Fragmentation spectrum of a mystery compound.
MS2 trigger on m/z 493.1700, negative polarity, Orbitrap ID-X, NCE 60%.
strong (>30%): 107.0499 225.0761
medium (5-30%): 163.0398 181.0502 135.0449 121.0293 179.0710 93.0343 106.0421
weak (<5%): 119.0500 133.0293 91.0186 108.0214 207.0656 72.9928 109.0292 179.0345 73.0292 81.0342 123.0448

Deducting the [M-H]- adduct from the precursor gives 493.1700 + 1.0073 = 494.1773 Da.
Within 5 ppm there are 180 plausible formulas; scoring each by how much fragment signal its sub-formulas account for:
C17H27FN6O10 0.0 ppm, 100%
C21H22N10O5 -0.4 ppm, 100%
C24H30O11 -3.1 ppm, 100%
Candidate C24H30O11 preferred (-3.1 ppm, RDBE 10); candidates such as C21H22N10O5 achieve the same coverage only with more heteroatom kinds.
Interpretation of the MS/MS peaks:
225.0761 C11H13O5-, loss of C13H16O6
181.0502 C9H9O4-, loss of C15H20O7
179.0710 C10H11O3-, loss of C14H18O8
163.0398 C9H7O3-, loss of C15H22O8
135.0449 C8H7O2-, loss of C16H22O9
121.0293 C7H5O2-, loss of C17H24O9
107.0499 C7H7O-, loss of C17H22O10
106.0421 C7H6O-, loss of C17H23O10
93.0343 C6H5O-, loss of C18H24O10
Which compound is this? challenge-204, C24H30O11, SMILES CC(O)C(O)(Cc1ccc(O)cc1)C(=O)OCc1ccc(OC2OC(CO)C(O)C(O)C2O)cc1.
Molecule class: Carbohydrates and carbohydrate conjugates
